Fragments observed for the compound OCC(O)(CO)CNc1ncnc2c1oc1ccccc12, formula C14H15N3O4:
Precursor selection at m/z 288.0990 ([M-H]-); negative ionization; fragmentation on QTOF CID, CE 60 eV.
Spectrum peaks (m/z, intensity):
DOMINANT (over 30%):
184.051 183.043 182.035 171.059 155.047 142.029 133.015 118.029
INTERMEDIATE (5 to 30%):
168.057 166.052 156.034 141.046 95.024
Collision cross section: 177.8
